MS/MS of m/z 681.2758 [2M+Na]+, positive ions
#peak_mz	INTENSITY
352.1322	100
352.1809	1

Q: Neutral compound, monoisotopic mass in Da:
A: 329.1427
Q: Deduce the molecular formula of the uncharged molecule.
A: C19H20FNO3
Q: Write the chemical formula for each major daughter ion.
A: 352.1322 C19H20FNNaO3+
Q: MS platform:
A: Bruker timsTOF Pro 2
Q: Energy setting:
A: 60 eV
Q: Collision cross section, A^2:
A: 260.8
